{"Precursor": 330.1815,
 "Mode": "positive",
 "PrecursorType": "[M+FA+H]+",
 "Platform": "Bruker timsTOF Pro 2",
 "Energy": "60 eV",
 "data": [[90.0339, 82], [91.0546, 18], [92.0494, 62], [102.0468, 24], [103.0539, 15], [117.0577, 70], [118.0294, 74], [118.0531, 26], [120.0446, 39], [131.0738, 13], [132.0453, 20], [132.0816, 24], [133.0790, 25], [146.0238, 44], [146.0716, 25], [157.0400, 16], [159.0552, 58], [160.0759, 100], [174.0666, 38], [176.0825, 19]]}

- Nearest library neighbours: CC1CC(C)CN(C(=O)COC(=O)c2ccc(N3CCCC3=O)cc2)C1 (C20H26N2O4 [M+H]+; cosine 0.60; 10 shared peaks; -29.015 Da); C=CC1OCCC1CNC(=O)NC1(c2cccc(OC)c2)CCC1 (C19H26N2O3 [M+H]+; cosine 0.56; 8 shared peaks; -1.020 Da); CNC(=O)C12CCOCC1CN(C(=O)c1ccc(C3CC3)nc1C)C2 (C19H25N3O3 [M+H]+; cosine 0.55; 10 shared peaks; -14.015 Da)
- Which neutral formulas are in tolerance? C9H23ClFN7 (0.0 ppm), C17H21N3O (+1.0 ppm), C7H22FN9S (-5.5 ppm), C12H21F4N3 (+5.6 ppm); 15 CHNOPSFCl formulas within 10 ppm
- Neutral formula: C17H21N3O
- Fragmentation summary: 160.0759 C10H10NO+, 159.0552 C9H7N2O+, 117.0577 C8H7N+, 92.0494 C6H6N+, 90.0339 C6H4N+
- Substructures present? amide, benzene ring, imidazole
- Structure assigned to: 2-methyl-N-[2-(1-methyl-1H-imidazol-2-yl)-1-phenylethyl]cyclopropane-1-carboxamide
- Can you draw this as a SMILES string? CC1CC1C(=O)NC(Cc1nccn1C)c1ccccc1
